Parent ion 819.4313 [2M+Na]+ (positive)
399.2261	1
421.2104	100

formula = C23H30N2O4
precursor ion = C46H60N4NaO8+
rdbe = 10
instrument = Bruker timsTOF Pro 2
collision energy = 40 eV
ccs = 282.5
